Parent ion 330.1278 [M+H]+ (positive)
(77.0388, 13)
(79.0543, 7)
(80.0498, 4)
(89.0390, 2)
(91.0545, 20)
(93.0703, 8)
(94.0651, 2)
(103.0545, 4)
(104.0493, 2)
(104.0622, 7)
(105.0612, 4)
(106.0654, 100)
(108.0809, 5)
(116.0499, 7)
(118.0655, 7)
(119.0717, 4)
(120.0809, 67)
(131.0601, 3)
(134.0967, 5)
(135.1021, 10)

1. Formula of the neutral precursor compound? C17H19N3O2S
2. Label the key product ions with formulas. 120.0809 C8H10N+; 106.0654 C7H8N+; 91.0545 C7H7+
3. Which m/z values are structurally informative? 91.0545 = benzyl/tropylium; 77.0388 = phenyl
4. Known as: N-[(3-cyanophenyl)methyl]-3-(dimethylamino)-4-methylbenzene-1-sulfonamide
5. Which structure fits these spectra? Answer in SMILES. c1ccc(C#N)cc1CNS(=O)(=O)c1ccc(C)c(N(C)C)c1
6. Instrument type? Bruker timsTOF Pro 2
7. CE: 60 eV
8. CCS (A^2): 171.1
